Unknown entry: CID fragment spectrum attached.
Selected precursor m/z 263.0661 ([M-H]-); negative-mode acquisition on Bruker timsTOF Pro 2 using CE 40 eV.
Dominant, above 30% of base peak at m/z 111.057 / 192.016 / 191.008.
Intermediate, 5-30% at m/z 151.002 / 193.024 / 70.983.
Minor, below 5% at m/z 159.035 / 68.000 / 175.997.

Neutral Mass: 264.0733
Precursor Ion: C13H12FN2OS-
Fragments: 193.024 C9H6FN2S-, 192.016 C9H5FN2S-, 191.008 C9H4FN2S-
Formula: C13H13FN2OS
Rdbe: 8
Groups: amide, benzene ring, thiazole, aryl fluoride
Smiles: CC(C)C(=O)Nc1nc(-c2ccc(F)cc2)cs1
Name: N-[4-(4-fluorophenyl)-1,3-thiazol-2-yl]-2-methylpropanamide
